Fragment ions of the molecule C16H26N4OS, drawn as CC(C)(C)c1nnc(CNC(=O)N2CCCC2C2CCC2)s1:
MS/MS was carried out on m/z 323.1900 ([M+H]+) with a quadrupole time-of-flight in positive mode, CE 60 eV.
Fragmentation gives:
(96.0818,100) <C6H10N+>, (91.0555,90) <C7H7+>, (77.0399,86) <C6H5+>, (79.0553,76) <C6H7+>, (81.0710,66) <C6H9+>, (110.0969,58) <C7H12N+>, (124.1130,55) <C8H14N+>, (142.0079,50) <C4H4N3OS+>, (109.1022,46) <C8H13+>, (93.0707,44) <C7H9+>, (143.0644,37) <C6H11N2S+>, (99.0274,31)
Ion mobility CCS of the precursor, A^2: 183.4
